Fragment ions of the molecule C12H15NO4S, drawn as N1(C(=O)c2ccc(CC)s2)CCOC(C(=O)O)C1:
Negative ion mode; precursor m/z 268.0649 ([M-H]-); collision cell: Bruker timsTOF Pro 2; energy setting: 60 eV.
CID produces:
mass & height \\
96.004 & 68 \\
111.027 & 100 \\
111.038 & 13 \\
